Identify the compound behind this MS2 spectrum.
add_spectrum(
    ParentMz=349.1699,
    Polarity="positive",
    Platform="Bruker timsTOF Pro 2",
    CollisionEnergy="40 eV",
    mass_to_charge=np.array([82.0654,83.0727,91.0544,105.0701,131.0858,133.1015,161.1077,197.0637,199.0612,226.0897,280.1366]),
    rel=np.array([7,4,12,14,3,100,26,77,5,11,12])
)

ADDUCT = [M+H]+
FORMULA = C17H24N4O2S
SMILES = CC(C)(C)c1ccc(S(=O)(=O)N2CCCC(n3cncn3)C2)cc1
